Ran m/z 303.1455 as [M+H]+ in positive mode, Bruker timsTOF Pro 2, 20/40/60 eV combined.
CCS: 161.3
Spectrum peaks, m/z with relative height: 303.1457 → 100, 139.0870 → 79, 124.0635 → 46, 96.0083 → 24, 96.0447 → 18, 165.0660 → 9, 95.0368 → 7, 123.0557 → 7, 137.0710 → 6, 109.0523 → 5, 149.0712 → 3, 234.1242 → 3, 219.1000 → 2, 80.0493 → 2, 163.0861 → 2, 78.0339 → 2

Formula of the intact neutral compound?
C15H18N4O3
Please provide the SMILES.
CN(C)c1ncccc1OC1CCN(C(=O)c2ccon2)C1
